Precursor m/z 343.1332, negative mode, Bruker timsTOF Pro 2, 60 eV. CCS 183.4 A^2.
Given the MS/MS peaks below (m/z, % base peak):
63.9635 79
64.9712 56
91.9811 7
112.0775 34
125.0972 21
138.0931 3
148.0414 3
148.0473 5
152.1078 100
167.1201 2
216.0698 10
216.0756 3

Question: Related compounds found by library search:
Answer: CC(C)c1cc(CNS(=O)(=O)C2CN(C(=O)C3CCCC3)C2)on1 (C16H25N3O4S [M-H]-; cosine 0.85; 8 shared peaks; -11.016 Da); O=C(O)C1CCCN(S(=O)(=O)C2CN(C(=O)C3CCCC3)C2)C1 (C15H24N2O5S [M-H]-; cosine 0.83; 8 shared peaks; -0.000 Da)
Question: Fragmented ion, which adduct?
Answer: [M-H]-
Question: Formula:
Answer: C15H24N2O5S
Question: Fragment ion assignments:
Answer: 152.1078 C9H14NO-, 125.0972 C8H13O-, 112.0775 C6H10NO-, 64.9712 HO2S-, 63.9635 O2S-
Question: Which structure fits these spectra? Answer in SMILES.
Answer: CC1CN(S(=O)(=O)C2CN(C(=O)C3CCCC3)C2)CC1C(=O)O
